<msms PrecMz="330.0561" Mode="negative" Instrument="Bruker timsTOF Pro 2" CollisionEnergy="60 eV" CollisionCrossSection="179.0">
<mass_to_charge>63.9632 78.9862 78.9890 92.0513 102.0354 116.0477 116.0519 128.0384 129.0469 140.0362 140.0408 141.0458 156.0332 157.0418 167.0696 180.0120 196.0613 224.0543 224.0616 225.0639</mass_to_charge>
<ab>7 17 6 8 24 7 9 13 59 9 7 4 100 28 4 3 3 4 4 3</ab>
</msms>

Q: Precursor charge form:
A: [M-H]-
Q: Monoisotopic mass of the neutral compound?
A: 331.0627
Q: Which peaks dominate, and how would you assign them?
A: 141.0458 C9H5N2-; 78.9862 CH3O2S-; 63.9632 O2S-
Q: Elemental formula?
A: C15H13N3O4S
Q: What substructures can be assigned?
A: amide; benzene ring; furan; pyrazole
Q: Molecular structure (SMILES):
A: CS(=O)(=O)c1ccccc1-n1cc(NC(=O)c2ccco2)cn1
